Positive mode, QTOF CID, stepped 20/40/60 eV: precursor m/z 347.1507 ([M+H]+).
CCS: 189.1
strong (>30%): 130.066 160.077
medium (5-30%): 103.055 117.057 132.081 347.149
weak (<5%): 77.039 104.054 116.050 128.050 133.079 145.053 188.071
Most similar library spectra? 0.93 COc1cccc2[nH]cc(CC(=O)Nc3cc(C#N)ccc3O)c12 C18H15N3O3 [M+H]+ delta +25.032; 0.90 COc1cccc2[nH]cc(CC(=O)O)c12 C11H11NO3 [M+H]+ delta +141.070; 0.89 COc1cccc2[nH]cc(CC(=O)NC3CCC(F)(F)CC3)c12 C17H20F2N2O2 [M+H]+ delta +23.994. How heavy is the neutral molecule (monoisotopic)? 346.1430. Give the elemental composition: C20H18N4O2. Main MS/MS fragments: 160.077 C10H10NO+, 132.081 C9H10N+, 130.066 C9H8N+. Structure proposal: COc1cccc2[nH]cc(CC(=O)Nc3cccc(-c4cn[nH]c4)c3)c12.
